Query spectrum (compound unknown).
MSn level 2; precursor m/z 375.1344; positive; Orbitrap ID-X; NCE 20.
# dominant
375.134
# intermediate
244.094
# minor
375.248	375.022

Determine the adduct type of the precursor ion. [M+H]+. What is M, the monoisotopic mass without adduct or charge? 374.1276. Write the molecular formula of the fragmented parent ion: C17H22F3N2O2S+. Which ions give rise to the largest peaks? 244.094 C12H13F3NO+. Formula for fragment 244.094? C12H13F3NO+. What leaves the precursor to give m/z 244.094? C5H9NOS. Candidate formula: C17H21F3N2O2S. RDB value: 7. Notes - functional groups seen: amide, tertiary amine, thioether, benzene ring, morpholine, trifluoromethyl. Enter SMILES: C(c1ccccc1C(F)(F)F)N1CCOC(C(=O)N2CCSCC2)C1.
